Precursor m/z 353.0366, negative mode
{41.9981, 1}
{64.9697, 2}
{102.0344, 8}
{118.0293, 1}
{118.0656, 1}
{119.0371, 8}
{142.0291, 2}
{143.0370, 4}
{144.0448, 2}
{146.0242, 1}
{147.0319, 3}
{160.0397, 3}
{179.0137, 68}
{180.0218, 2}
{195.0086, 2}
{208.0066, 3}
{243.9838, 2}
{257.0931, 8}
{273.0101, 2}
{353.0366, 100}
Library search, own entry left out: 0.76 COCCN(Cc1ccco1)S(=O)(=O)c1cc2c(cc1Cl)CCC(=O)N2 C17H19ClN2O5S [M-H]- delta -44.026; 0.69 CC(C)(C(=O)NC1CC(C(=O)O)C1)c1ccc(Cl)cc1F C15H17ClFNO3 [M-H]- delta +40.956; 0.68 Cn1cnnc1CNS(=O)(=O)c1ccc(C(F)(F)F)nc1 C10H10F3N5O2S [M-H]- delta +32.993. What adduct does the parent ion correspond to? [M-H]-. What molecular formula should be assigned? C15H15ClN2O4S. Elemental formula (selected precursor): C15H14ClN2O4S-. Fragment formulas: 102.0344 C7H4N-. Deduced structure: Clc1cc2c(cc1S(=O)(=O)N(C)Cc1ccco1)NC(=O)CC2. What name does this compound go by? 6-chloro-N-[(furan-2-yl)methyl]-N-methyl-2-oxo-1,2,3,4-tetrahydroquinoline-7-sulfonamide. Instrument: Orbitrap ID-X. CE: stepped or merged NCE 20/45/60.
